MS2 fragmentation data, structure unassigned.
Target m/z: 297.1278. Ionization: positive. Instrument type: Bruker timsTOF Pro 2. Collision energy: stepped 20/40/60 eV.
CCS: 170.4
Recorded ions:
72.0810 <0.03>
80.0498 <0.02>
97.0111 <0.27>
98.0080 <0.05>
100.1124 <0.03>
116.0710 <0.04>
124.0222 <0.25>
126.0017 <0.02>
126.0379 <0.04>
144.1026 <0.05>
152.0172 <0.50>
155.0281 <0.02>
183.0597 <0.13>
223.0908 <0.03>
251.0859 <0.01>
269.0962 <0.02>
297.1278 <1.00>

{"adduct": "[M+H]+", "formula": "C14H20N2O3S", "smiles": "C(C)OC(=O)C(C)(C)N(C)C(=O)c1scnc1C1CC1"}
